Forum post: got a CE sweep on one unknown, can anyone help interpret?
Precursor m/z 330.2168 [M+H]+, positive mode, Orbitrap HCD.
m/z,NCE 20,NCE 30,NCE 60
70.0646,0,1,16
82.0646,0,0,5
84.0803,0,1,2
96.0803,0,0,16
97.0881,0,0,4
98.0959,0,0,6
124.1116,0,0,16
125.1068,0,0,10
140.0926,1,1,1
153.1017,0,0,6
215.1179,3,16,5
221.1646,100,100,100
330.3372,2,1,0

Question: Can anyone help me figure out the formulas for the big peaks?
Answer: 221.1646 C13H21N2O+; 215.1179 C13H15N2O+; 125.1068 C7H13N2+; 124.1116 C8H14N+; 96.0803 C6H10N+; 70.0646 C4H8N+
Question: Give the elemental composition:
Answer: C19H27N3O2
Question: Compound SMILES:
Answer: C1(N2CCC(N3CCC(COc4ccnc(C)c4)CC3)C2=O)CC1
